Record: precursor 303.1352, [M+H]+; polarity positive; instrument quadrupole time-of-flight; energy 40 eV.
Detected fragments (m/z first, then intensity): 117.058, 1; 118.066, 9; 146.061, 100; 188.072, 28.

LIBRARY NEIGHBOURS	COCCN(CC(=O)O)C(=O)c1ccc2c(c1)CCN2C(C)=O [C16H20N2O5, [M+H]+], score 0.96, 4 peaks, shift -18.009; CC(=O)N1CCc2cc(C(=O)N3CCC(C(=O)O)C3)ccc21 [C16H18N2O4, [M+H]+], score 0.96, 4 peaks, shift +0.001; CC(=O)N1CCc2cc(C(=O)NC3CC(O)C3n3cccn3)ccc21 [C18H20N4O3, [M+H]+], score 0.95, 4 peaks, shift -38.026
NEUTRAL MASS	302.1267
FORMULA	C16H18N2O4
FRAGMENTS	188.072 C11H10NO2+; 146.061 C9H8NO+; 118.066 C8H8N+
SMILES	C(C)(=O)N1CCc2cc(C(=O)NC3CC(C(=O)O)C3)ccc21
NAME	(1s,3s)-3-(1-acetyl-2,3-dihydro-1H-indole-5-amido)cyclobutane-1-carboxylic acid
